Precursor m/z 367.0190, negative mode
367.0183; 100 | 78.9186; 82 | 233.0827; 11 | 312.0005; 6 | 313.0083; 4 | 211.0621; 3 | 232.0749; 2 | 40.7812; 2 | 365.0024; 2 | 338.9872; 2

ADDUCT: [M-H]-
FORMULA: C17H13BrN4O
PRECURSOR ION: C17H12BrN4O-
FRAGMENTS: 313.0083 C14H10BrN4-, 233.0827 C14H9N4-, 78.9186 Br-
RDBE: 13
NP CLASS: Alkaloids / Anthranilic acid alkaloids / Acridone alkaloids
SMILES: C=CC(=O)Nc1ccc2ncnc(Nc3cccc(Br)c3)c2c1
INSTRUMENT: Orbitrap ID-X, MSn scans merged into one pseudo-MS2
COLLISION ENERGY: stepped or merged NCE 20/40/45/60
